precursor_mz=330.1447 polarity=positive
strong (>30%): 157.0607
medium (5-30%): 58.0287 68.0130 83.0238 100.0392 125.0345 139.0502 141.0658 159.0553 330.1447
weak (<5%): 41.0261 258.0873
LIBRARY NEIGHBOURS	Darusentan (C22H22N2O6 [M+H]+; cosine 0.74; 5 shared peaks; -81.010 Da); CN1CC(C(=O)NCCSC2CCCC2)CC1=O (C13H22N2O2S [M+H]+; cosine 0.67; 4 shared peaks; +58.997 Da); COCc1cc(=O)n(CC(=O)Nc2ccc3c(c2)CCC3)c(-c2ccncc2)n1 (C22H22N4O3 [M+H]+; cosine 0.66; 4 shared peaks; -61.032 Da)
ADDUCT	[M+H]+
NEUTRAL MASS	329.1376
CANDIDATE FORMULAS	C17H19N3O4 (-0.4 ppm), C14H20FN3O5 (-3.9 ppm), C11H28N3O2PS2 (+4.2 ppm), C8H18F3N9S (+4.9 ppm); 24 CHNOPSFCl formulas within 5 ppm
FORMULA	C17H19N3O4
GROUPS	amide; methoxy; benzene ring; pyrimidine
SMILES	CCC1CN(C(=O)c2nc(OC)cc(OC)n2)c2ccccc2O1
INSTRUMENT	Orbitrap ID-X, MSn scans merged into one pseudo-MS2
COLLISION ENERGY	NCE 20/30/40/60 merged
